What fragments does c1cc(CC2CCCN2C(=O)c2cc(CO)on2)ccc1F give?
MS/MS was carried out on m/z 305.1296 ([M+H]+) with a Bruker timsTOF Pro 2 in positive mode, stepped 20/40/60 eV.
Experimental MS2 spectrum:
'83.029': 8 | '109.045': 100 C7H6F+ | '112.040': 8 C5H6NO2+ | '115.054': 5 C9H7+ | '123.061': 3 C8H8F+ | '126.019': 44 C5H4NO3+ | '133.045': 3 C9H6F+ | '135.061': 10 C9H8F+ | '143.045': 16 C5H7N2O3+ | '155.046': 28 C6H7N2O3+ | '163.092': 22 C11H12F+ | '305.130': 37 C16H18FN2O3+
